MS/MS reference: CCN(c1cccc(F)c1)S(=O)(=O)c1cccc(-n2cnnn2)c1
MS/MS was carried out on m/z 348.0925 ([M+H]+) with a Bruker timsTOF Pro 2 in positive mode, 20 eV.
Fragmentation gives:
strong (>30%): 138.0718 [C8H9FN+] 348.0921 [C15H15FN5O2S+]
medium (5-30%): 124.0560 [C7H7FN+] 119.0606 305.0747 118.0523 117.0447
weak (<5%): 136.0560 [C8H7FN+] 227.0858 118.0652 [C8H8N+] 91.0540 228.0930 181.0064
CCS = 178.9
